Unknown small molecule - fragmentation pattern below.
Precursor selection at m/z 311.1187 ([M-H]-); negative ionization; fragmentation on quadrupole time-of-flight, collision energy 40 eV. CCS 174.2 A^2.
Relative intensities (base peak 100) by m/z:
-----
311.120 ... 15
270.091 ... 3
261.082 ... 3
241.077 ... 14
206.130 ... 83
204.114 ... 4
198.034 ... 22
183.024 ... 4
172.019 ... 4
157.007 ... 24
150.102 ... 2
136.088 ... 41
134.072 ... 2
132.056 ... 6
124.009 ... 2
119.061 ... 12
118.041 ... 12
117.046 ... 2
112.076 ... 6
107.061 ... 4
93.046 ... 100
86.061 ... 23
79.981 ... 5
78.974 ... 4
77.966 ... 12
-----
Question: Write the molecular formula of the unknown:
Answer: C13H20N4O3S
Question: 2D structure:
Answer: CC(C)C(=O)N1CCN(c2ncccc2S(N)(=O)=O)CC1
